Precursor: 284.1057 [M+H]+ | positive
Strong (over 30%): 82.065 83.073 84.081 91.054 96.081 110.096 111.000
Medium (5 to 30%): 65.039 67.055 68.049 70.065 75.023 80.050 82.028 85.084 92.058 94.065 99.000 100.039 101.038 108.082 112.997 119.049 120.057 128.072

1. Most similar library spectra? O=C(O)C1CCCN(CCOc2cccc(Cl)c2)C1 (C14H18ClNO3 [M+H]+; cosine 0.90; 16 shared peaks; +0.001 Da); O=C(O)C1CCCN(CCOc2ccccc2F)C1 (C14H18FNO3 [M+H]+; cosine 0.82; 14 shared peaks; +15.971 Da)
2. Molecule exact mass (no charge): 283.0975
3. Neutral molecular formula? C14H18ClNO3
4. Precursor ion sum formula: C14H19ClNO3+
5. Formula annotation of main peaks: 111.000 C6H4Cl+; 110.096 C7H12N+; 96.081 C6H10N+; 91.054 C7H7+; 84.081 C5H10N+; 83.073 C5H9N+; 82.065 C5H8N+; 75.023 C6H3+
6. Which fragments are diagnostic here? 84.081 = tetrahydropyridinium (piperidine type)
7. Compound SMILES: O=C(O)C1CCCN(CCOc2ccccc2Cl)C1
8. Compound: 1-[2-(2-chlorophenoxy)ethyl]piperidine-3-carboxylic acid
9. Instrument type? Bruker timsTOF Pro 2
10. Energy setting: 60 eV
11. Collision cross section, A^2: 161.4
